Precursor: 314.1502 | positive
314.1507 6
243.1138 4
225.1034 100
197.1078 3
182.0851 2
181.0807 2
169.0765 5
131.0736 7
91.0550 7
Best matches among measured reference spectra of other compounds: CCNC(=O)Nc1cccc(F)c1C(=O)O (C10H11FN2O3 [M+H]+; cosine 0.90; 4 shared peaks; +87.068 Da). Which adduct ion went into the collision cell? [M+H]+. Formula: C17H19N3O3. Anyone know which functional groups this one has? carboxylic acid; amide; benzene ring; pyrazole. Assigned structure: C(=O)(NC(C)C(=O)O)c1nn(-c2ccc(C)cc2)c2c1CCC2. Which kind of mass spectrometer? Bruker timsTOF Pro 2. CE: stepped 20/40/60 eV. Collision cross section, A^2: 178.1.
